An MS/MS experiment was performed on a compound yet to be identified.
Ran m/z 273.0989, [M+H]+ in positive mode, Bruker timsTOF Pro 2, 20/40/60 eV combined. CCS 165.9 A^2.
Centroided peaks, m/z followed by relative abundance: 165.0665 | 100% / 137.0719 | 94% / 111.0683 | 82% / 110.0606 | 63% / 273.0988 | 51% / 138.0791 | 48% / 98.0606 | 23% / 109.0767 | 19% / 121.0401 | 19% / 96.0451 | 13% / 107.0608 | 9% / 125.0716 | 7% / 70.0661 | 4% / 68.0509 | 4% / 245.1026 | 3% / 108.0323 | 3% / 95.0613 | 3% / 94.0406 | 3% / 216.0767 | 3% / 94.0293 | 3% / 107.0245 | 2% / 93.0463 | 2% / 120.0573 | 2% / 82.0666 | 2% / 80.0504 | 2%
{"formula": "C13H12N4O3", "groups": "furan, pyrimidine", "smiles": "Cc1ncn(Cc2nc(-c3ccco3)no2)c(=O)c1C"}
